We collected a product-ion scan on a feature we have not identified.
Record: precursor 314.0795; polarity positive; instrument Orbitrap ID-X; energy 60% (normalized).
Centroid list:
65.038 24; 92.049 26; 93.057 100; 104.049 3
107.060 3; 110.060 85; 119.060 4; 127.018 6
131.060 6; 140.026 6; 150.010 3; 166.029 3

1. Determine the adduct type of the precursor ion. [M+H]+
2. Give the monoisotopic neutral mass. 313.0730
3. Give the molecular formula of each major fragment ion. 119.060 C7H7N2+; 93.057 C6H7N+; 92.049 C6H6N+
4. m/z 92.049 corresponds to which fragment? C6H6N+
5. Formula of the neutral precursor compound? C15H12ClN5O
6. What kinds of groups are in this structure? amide; benzene ring; pyridine; aryl chloride
7. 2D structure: O=C(NCc1ccccn1)c1cn(-c2cccc(Cl)c2)nn1
